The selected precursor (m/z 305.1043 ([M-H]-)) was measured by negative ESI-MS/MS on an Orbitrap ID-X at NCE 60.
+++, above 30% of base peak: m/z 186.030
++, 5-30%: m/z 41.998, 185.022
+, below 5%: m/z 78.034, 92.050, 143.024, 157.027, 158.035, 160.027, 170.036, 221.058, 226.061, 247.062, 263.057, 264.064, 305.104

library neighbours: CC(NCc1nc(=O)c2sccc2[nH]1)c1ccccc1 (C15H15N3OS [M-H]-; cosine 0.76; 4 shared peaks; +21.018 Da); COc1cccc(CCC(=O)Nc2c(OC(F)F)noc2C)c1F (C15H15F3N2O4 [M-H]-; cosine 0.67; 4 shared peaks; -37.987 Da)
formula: C17H14N4O2
diagnostic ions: 41.998 = cyanate
smiles: O=C(Nc1ccc2ncn(C3CC3)c(=O)c2c1)c1cccnc1
